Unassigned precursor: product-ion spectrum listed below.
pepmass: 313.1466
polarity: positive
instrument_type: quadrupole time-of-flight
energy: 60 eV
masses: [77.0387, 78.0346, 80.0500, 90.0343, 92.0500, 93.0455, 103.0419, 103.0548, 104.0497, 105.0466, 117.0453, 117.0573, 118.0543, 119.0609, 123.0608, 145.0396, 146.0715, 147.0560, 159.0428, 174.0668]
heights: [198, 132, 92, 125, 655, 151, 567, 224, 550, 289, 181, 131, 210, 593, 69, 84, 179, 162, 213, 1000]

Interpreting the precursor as [M+H]+ gives M = 313.1466 - 1.0073, i.e. 312.1393 Da.
For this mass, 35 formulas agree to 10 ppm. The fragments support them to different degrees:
C14H18F2N4O2 -1.5 ppm, 100%
C17H17FN4O +2.2 ppm, 100%
C15H22FN2O2P -3.1 ppm, 100%
C10H14F2N10 +7.1 ppm, 95%
C14H21FN4OS -8.6 ppm, 100%
Fragment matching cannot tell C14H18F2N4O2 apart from C17H17FN4O; the correct formula is C17H17FN4O (+2.2 ppm, RDBE 11).
Can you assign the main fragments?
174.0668 C9H8N3O+, loss of C8H10FN
159.0428 C8H5N3O+, loss of C9H13FN
146.0715 C8H8N3+, loss of C9H10FNO
145.0396 C8H5N2O+, loss of C9H13FN2
117.0453 C7H5N2+, loss of C10H13FN2O
103.0548 C8H7+, loss of C9H11FN4O
77.0387 C6H5+, loss of C11H13FN4O; phenyl
Structure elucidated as Cn1ncc(C(=O)NCCc2ccccc2F)c1-n1cccc1; its formula is C17H17FN4O.
